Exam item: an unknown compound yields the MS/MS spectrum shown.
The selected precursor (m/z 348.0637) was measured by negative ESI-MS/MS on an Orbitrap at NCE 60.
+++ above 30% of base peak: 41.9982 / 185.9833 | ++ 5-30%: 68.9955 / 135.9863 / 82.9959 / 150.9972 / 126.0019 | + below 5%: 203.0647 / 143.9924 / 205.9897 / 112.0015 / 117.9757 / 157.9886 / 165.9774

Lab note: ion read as [M-H]-, so M = 348.0637 + 1.0073 = 349.0710 Da.
Note: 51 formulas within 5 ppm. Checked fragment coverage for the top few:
C13H14F3N3O3S +0.5 ppm, 99%
C14H18F2NO3PS -0.9 ppm, 86%
C10H12F5N3O5 +3.6 ppm, 90%
C16H13F2N3O2S +3.8 ppm, 86%
Peak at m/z 126.0019: consistent with C5H4NOS- from C13H14F3N3O3S, impossible for C10H12F5N3O5.
The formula C13H14F3N3O3S best accounts for the observed fragments, at +0.5 ppm and RDBE 7.
Which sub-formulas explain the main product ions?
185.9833 C7H2F2NOS-, loss of C6H11FN2O2
135.9863 C6H2NOS-, loss of C7H11F3N2O2
82.9959 C4H3S-, loss of C9H10F3N3O3
68.9955 CF3-, loss of C12H13N3O3S
41.9982 CNO-, loss of C12H13F3N2O2S; cyanate
Formula C13H14F3N3O3S - structure FC(F)(F)C1(NC(=O)c2cccs2)NC(=O)N(CC(C)C)C1=O.
